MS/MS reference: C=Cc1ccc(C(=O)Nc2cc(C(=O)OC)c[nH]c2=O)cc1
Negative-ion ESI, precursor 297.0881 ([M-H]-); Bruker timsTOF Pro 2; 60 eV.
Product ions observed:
ions = [(79.030, 4), (103.056, 3), (106.017, 15), (107.025, 15), (108.009, 3), (109.017, 5), (118.017, 40), (123.009, 2), (123.019, 5), (133.004, 2), (134.012, 100), (151.015, 4), (165.030, 3), (171.056, 9), (177.030, 6), (182.060, 3), (192.045, 3), (193.025, 15), (193.075, 3), (194.061, 9)]
